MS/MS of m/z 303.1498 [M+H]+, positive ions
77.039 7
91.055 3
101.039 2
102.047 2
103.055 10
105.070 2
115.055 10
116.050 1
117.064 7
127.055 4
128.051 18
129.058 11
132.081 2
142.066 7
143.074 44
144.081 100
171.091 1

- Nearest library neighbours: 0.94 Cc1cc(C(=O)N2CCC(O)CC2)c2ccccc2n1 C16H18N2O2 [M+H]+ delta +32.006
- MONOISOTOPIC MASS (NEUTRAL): 302.1419
- Candidate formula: C20H18N2O
- Determine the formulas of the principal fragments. 144.081 C10H10N+, 143.074 C10H9N+, 142.066 C10H8N+, 129.058 C9H7N+, 128.051 C9H6N+, 115.055 C9H7+, 103.055 C8H7+, 77.039 C6H5+
- Any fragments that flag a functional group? 91.055 = benzyl/tropylium; 77.039 = phenyl
- Substructure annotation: amide; benzene ring; pyridine
- What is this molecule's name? 2-methyl-4-(1,2,3,4-tetrahydroisoquinoline-2-carbonyl)quinoline
- Tentative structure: Cc1cc(C(=O)N2CCc3ccccc3C2)c2ccccc2n1
- Instrument: Bruker timsTOF Pro 2
- Energy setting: 60 eV
- CCS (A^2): 174.2
